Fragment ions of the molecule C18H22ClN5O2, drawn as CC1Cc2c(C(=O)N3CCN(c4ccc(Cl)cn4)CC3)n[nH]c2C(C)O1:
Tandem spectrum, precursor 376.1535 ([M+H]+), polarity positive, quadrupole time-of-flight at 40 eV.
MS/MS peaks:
above 30% of base peak | 135.0563	179.0824 [C9H11N2O2+]
5-30% | 155.0379 [C7H8ClN2+]	178.0982 [C9H12N3O+]	198.0799 [C9H13ClN3+]	222.1246
